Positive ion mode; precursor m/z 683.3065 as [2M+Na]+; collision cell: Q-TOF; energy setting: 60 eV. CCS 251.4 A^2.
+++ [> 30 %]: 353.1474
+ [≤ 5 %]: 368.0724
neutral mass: 330.1580
formula: C18H22N2O4
